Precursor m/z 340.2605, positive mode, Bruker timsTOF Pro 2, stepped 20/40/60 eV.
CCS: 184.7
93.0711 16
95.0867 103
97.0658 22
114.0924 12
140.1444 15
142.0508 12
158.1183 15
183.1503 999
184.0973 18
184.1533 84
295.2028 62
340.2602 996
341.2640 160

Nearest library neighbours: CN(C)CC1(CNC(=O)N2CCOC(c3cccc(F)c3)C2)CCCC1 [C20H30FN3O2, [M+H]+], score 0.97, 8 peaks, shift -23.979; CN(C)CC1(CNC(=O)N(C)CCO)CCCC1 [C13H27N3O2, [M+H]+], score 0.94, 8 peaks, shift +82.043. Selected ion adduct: [M+H]+. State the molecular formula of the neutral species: C18H33N3O3. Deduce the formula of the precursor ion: C18H34N3O3+. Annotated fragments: 295.2028 C16H27N2O3+, 183.1503 C10H19N2O+, 95.0867 C7H11+. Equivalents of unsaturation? 4. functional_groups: tertiary amine; urea; morpholine. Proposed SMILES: CC1OCCC12CN(C(=O)NCC1(CN(C)C)CCCC1)CCO2.
